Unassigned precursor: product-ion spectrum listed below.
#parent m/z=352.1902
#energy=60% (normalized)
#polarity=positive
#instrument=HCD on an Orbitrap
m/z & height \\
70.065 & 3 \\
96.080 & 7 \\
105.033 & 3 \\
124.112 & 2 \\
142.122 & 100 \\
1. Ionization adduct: [M]+
2. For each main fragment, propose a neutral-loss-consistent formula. 142.122 C8H16NO+, 96.080 C6H10N+
3. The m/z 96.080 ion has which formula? C6H10N+
4. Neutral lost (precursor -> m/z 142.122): C14H10O2
5. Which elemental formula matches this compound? C22H26NO3+
6. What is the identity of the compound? clidinium
7. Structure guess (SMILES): C[N+]12CCC(CC1)C(OC(=O)C(O)(c1ccccc1)c1ccccc1)C2
